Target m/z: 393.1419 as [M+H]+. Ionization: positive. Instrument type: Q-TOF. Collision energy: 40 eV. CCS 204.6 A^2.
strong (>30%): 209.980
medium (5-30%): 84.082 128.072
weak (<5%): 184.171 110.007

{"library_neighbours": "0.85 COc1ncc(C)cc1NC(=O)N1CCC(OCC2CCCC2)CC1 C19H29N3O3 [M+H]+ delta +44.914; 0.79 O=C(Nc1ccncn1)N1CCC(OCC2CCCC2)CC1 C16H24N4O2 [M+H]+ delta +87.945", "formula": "C18H24N4O2S2", "fragments": "209.980 C7H4N3OS2+, 184.171 C11H22NO+, 128.072 C6H10NO2+, 84.082 C5H10N+", "name": "4-(cyclopentylmethoxy)-N-[5-(thiophen-3-yl)-1,3,4-thiadiazol-2-yl]piperidine-1-carboxamide", "smiles": "O=C(Nc1nnc(-c2ccsc2)s1)N1CCC(OCC2CCCC2)CC1"}
